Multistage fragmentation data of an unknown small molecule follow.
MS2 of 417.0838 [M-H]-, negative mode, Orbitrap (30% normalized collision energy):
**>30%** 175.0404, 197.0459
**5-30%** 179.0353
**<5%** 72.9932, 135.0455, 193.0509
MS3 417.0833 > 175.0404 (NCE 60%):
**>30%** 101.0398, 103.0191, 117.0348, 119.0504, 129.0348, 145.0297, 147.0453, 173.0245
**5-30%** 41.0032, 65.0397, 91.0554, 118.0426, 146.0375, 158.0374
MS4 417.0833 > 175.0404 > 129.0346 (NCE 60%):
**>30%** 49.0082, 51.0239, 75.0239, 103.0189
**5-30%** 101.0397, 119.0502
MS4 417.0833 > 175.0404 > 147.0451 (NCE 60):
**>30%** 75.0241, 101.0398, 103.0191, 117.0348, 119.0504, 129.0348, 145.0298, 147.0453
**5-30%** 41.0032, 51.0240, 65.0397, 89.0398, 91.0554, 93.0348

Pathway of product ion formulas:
C20H17O10- -(C10H10O7)-> C10H7O3- -(CH2O2)-> C9H5O-
C20H17O10- -(C10H10O7)-> C10H7O3- -(CO)-> C9H7O2-
Formula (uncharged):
C20H18O10
Identify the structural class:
Phenylpropanoids and polyketides > Cinnamic acids and derivatives
Structure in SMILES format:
c1cc(O)c(O)c(CC(=O)O)c1C=CC(=O)OC(Cc1ccc(O)c(O)c1)C(=O)O
Putative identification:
Salvianolic acid D
Source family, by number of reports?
Lamiaceae
